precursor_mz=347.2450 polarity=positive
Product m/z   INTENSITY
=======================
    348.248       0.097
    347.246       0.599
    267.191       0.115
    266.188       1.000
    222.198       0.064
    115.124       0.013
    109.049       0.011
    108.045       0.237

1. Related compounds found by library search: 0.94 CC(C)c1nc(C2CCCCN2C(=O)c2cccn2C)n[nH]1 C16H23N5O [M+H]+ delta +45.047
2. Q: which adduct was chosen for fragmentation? [M+H]+
3. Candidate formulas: C12H30N10S (+0.5 ppm), C19H30N4O2 (+2.4 ppm), C18H34O6 (+6.3 ppm), C12H27FN10O (+6.9 ppm), C24H30N2 (-9.2 ppm); 16 CHNOPSFCl formulas within 10 ppm
4. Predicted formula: C19H30N4O2
5. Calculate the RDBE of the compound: 7
6. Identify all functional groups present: amide, tertiary amine, piperidine, piperazine
7. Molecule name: 1-(4-ethylpiperazin-1-yl)-2-[1-(1-methyl-1H-pyrrole-2-carbonyl)piperidin-4-yl]ethan-1-one
8. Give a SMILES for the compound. CCN1CCN(C(=O)CC2CCN(C(=O)c3cccn3C)CC2)CC1
9. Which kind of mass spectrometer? Bruker timsTOF Pro 2
10. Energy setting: 20 eV
11. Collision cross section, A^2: 177.2
